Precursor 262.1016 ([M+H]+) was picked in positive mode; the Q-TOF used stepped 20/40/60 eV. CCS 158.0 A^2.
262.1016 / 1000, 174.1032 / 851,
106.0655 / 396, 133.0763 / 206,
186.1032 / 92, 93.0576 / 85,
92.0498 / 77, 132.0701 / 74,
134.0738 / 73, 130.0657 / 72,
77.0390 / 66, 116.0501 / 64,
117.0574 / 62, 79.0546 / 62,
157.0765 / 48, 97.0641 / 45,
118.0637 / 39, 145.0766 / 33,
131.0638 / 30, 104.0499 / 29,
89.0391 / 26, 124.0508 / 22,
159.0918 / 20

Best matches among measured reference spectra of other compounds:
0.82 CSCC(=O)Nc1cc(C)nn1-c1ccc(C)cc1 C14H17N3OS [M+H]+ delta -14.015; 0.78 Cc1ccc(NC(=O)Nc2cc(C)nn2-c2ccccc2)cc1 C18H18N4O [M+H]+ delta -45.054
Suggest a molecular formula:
C13H15N3OS
PRECURSOR_FORMULA:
C13H16N3OS+
Which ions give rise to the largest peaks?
186.1032 C11H12N3+; 174.1032 C10H12N3+; 157.0765 C10H9N2+; 79.0546 C6H7+; 77.0390 C6H5+
Which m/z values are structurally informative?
77.0390 = phenyl
Translate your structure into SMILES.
CSCC(=O)Nc1cc(C)nn1-c1ccccc1
